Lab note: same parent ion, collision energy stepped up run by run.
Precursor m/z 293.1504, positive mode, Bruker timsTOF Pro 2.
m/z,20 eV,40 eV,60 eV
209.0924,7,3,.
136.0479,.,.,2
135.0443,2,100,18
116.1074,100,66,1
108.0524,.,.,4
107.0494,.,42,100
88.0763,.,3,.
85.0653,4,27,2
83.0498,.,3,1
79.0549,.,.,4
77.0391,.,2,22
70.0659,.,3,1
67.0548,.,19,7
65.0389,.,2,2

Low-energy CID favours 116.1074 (C6H14NO+), whereas high-energy CID favours 107.0494 (C7H7O+).
1. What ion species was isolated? [M+H]+
2. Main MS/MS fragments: 135.0443 C8H7O2+, 116.1074 C6H14NO+, 107.0494 C7H7O+, 85.0653 C5H9O+, 77.0391 C6H5+, 67.0548 C5H7+
3. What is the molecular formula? C15H20N2O4
4. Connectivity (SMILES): CN(C(=O)NCc1ccc(C(=O)O)cc1)C1CCOCC1
